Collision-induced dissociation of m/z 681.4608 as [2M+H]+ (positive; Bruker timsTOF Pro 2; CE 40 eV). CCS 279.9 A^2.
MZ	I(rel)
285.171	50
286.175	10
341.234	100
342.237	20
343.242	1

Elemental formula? C20H28N4O. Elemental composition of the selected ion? C40H57N8O2+. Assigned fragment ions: 341.234 C20H29N4O+; 285.171 C16H21N4O+. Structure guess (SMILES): CC1(C)CCN(C(=O)c2ncn(C(C)(C)C)n2)CC1c1ccccc1. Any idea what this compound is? 1-(1-tert-butyl-1H-1,2,4-triazole-3-carbonyl)-4,4-dimethyl-3-phenylpiperidine.
